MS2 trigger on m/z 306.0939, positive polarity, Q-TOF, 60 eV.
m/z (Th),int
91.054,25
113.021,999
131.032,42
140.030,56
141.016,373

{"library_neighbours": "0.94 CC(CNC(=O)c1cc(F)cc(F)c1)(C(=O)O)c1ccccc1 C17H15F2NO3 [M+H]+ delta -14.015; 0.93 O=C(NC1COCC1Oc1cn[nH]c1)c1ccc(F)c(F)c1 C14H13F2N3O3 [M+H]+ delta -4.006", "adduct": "[M+H]+", "formula": "C16H13F2NO3", "precursor_ion": "C16H14F2NO3+", "fragments": "141.016 C7H3F2O+, 140.030 C7H4F2N+, 113.021 C6H3F2+", "diagnostic_ions": "91.054 = benzyl/tropylium", "smiles": "O=C(c1cc(F)cc(F)c1)N1CCOc2cc(O)ccc2C1"}
